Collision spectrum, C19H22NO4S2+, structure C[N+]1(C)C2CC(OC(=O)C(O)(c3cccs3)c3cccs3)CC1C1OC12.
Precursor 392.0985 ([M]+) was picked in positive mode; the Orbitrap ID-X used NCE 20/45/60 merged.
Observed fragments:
392.0978 49 C19H22NO4S2+
170.1174 69 C9H16NO2+
152.1067 100 C9H14NO+
94.0649 8 C6H8N+
84.0805 12 C5H10N+
81.0696 5 C6H9+
81.0332 7 C5H5O+
79.0539 6 C6H7+
